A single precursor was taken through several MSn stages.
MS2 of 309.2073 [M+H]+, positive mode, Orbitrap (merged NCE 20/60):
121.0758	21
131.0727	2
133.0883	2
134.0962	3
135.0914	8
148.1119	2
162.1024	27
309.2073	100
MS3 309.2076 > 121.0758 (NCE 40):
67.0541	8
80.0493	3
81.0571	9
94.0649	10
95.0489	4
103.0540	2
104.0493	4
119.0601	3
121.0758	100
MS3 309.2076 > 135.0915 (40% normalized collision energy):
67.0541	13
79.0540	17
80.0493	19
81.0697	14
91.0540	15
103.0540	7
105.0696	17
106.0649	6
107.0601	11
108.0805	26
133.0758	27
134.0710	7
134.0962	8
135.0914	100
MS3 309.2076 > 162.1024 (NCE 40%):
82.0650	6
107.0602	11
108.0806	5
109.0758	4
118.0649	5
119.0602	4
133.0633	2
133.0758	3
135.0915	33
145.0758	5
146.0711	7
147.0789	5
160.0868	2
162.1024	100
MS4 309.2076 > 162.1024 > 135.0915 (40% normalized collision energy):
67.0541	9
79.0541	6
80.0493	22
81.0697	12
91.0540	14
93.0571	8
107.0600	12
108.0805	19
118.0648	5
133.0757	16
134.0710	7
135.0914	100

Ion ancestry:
C19H25N4+ -(C12H16N2)-> C7H9N2+
C19H25N4+ -(C10H13N)-> C9H12N3+ -(CHN)-> C8H11N2+
{"formula": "C19H24N4", "smiles": "Cc1cccc(N2CCN(c3ncnc4c3CCC4)CC2)c1C"}
